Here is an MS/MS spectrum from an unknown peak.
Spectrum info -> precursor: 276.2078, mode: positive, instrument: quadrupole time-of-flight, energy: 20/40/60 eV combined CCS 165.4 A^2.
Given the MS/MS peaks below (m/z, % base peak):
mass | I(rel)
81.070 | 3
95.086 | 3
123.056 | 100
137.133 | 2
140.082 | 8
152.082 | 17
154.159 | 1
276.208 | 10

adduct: [M+H]+
precursor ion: C16H26N3O+
formula: C16H25N3O
groups: amide, pyrazole
smiles: C1N(C(=O)c2n[nH]c(C)c2C)C(C(C)C)C12CCCC2
